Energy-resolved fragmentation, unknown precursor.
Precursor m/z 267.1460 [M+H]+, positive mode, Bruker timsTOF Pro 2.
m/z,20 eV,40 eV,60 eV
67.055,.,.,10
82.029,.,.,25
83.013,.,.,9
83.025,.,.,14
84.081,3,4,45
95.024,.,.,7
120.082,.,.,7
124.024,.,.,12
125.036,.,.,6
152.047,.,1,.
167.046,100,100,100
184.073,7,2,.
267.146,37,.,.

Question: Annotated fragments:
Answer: 167.046 C7H7N2O3+; 84.081 C5H10N+; 82.029 C4H4NO+
Question: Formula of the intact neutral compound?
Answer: C12H18N4O3
Question: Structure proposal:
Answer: COc1ncnc(OC)c1C(=O)NC1CCNCC1
